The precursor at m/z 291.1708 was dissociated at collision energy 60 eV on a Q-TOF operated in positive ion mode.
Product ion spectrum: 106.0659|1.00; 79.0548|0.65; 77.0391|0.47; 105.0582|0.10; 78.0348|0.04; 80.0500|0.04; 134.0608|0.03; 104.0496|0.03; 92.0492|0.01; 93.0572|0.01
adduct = [M+H]+
formula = C16H22N2O3
smiles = O=C(NC1CC(O)C12CCOCC2)c1cc[nH]c1C1CC1
name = 2-cyclopropyl-N-[(1R,3R)-3-hydroxy-7-oxaspiro[3.5]nonan-1-yl]-1H-pyrrole-3-carboxamide
